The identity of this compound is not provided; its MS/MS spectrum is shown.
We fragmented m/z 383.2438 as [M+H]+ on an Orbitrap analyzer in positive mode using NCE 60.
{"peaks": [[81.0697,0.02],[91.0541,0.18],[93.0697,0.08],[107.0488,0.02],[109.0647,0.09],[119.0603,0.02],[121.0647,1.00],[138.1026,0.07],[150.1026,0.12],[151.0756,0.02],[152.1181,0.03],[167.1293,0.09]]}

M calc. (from [M+H]+): 383.2438 - 1.0073 = 382.2365 Da
Within 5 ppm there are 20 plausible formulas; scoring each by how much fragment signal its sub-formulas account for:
C22H30N4O2 -0.9 ppm, 100%
C17H31ClN8 +1.3 ppm, 93%
C21H34O6 +2.6 ppm, 81%
C15H27FN10O +3.1 ppm, 99%
C19H31FN4O3 -3.9 ppm, 100%
Candidate C22H30N4O2 preferred (-0.9 ppm, RDBE 10); candidates such as C19H31FN4O3 achieve the same coverage only with more heteroatom kinds.
Fragment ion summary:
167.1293 C8H15N4+, loss of C14H16O2
150.1026 C8H12N3+, loss of C14H19NO2
138.1026 C7H12N3+, loss of C15H19NO2
121.0647 C8H9O+, loss of C14H22N4O
109.0647 C7H9O+, loss of C15H22N4O
93.0697 C7H9+, loss of C15H22N4O2
91.0541 C7H7+, loss of C15H24N4O2
Assign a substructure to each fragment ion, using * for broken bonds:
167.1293 *NCc1nnc2n1CCCCC2
150.1026 *Cc1nnc2n1CCCCC2
138.1026 *c1nnc2n1CCCCC2
109.0647 *c1ccccc1OC
Compound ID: 1-(2-methoxyphenyl)-N-({5H,6H,7H,8H,9H-[1,2,4]triazolo[4,3-a]azepin-3-yl}methyl)cyclohexane-1-carboxamide; molecular formula C22H30N4O2; SMILES COc1ccccc1C1(C(=O)NCc2nnc3n2CCCCC3)CCCCC1
